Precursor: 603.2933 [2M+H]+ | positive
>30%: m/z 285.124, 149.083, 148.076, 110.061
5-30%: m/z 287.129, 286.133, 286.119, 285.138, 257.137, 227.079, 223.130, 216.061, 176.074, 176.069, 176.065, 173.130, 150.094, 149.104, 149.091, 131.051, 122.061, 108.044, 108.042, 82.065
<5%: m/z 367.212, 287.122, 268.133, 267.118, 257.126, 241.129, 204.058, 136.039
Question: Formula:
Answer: C16H19N3O3
Question: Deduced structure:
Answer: CC(C)(N)c1cc(C(=O)N2CCCc3cccc(O)c32)on1
Question: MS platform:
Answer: Bruker timsTOF Pro 2
Question: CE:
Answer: 60 eV
Question: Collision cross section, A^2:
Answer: 238.0
